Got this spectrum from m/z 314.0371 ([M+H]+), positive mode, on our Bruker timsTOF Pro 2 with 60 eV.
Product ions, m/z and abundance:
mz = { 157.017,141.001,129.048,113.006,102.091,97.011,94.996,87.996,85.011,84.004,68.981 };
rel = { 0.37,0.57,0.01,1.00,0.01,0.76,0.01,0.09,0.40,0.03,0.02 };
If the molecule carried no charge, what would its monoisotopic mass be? 313.0288. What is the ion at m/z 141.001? C6H5O2S+. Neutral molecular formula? C12H12ClN3O3S. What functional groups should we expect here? carboxylic acid, amide, thiophene, pyrazole, aryl chloride. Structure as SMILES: n1c(C(=O)NCc2ccc(C(=O)O)s2)c(Cl)c(C)n1C.
